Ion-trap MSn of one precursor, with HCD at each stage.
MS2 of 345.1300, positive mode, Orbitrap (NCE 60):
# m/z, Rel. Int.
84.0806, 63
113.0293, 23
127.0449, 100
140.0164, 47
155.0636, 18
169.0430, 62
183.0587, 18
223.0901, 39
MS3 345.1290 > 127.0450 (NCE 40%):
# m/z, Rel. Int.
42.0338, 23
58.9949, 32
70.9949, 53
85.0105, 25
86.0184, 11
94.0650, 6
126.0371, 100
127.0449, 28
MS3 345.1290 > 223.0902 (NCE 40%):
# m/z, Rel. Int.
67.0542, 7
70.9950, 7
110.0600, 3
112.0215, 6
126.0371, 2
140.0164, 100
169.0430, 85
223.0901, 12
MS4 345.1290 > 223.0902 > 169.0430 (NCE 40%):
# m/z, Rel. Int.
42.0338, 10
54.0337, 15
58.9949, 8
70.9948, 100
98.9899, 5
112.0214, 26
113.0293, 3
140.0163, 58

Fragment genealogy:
C15H25N2O3S2+ -(C9H16NO3S)-> C6H9NS+
C15H25N2O3S2+ -(C4H10O2S)-> C11H15N2OS+ -(C4H6)-> C7H9N2OS+
Ionized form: [M+H]+. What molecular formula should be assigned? C15H24N2O3S2. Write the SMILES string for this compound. Cc1nc(C)c(C(=O)N2CCC(S(=O)(=O)CC(C)C)CC2)s1.
